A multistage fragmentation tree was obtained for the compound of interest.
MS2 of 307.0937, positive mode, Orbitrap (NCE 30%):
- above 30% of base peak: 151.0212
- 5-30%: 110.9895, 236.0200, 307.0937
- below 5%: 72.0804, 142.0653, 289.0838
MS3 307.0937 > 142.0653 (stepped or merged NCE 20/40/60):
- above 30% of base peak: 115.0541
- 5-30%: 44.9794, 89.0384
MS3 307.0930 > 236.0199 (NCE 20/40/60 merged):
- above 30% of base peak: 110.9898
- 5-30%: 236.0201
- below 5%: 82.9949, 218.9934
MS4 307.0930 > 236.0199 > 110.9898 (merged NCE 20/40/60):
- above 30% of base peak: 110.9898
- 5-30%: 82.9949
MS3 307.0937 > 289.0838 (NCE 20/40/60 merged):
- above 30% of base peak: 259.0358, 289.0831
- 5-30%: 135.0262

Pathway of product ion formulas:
C15H19N2OS2+ -(H2O)-> C15H17N2S2+
Adduct: [M+H]+
Formula: C15H18N2OS2
Smiles: c1cccc(SC)c1C(=O)Nc1nc(C(C)(C)C)cs1
